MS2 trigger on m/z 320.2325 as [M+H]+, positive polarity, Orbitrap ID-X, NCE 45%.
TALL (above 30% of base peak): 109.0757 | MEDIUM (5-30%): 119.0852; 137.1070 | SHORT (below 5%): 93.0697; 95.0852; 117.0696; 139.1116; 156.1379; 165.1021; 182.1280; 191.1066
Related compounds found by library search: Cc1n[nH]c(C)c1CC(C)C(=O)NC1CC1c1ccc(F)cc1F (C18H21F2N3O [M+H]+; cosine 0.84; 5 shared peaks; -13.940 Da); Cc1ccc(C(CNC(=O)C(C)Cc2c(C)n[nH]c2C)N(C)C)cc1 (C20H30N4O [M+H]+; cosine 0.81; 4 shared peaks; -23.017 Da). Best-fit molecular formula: C18H29N3O2. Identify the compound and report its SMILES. Cc1n[nH]c(C)c1CC(C)C(=O)NC1CCCC12CCOCC2.
